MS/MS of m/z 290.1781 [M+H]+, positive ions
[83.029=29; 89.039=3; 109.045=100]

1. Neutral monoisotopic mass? 289.1703
2. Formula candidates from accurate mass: C15H20FN5 (+1.9 ppm), C14H25ClFN3 (-4.4 ppm), C14H24FNO4 (+6.5 ppm); 8 CHNOPSFCl formulas within 10 ppm
3. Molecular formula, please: C15H20FN5
4. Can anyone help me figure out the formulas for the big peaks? 109.045 C7H6F+
5. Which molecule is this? N-[(4-fluorophenyl)methyl]-N-[(1-propyl-1H-1,2,3,4-tetrazol-5-yl)methyl]cyclopropanamine
6. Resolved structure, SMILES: CCCn1nnnc1CN(Cc1ccc(F)cc1)C1CC1
7. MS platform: Bruker timsTOF Pro 2
8. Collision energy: 60 eV
9. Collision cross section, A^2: 169.8
